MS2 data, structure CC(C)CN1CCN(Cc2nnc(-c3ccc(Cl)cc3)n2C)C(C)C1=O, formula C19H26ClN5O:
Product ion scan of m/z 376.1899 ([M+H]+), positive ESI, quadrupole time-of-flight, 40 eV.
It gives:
| m/z | rel. int. | ion |
|---|---|---|
| 86.096 | 7 | C5H12N+ |
| 98.097 | 8 | C6H12N+ |
| 112.100 | 7 | C6H12N2+ |
| 155.155 | 100 | C9H19N2+ |
| 183.149 | 18 | C10H19N2O+ |
| 206.048 | 8 | C10H9ClN3+ |
| 249.090 | 5 | C12H14ClN4+ |
